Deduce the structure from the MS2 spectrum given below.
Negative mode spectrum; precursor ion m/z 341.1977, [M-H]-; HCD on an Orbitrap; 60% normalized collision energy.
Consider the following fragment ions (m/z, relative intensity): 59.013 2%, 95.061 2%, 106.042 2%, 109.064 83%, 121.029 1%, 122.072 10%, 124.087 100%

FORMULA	C19H26N4O2
SMILES	CCc1cc(NC(=O)N2CCCC2Cc2cccc(OC)c2)n(C)n1
